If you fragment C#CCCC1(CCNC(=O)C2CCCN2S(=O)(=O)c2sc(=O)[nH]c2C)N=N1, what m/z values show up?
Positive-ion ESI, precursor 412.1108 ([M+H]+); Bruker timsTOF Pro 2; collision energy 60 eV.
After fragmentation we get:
tall (>30%): 70.0659 [C4H8N+] | medium (5-30%): 70.0296 [C3H4NO+] 77.0394 [C6H5+] 91.0545 [C7H7+] 114.0011 [C4H4NOS+] 123.0919 [C7H11N2+] | short (<5%): 70.9958 86.0070 [C3H4NS+] 95.0617 [C5H7N2+] 140.0541 177.9629 [C4H4NO3S2+]
